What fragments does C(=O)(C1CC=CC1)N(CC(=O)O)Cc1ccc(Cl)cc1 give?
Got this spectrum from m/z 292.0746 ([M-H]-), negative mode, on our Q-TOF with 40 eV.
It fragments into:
**Abundant** 111.000 [C6H4Cl-] 125.016 [C7H6Cl-]
**Less abundant** 109.065 [C7H9O-] 149.016 180.022 [C9H7ClNO-] 198.032 [C9H9ClNO2-]
**Low abundance** 93.033 [C6H5O-] 107.048 [C7H7O-] 122.059 [C7H8NO-] 136.077 [C8H10NO-] 164.999 [C8H4ClNO-]
Ion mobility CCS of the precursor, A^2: 184.2
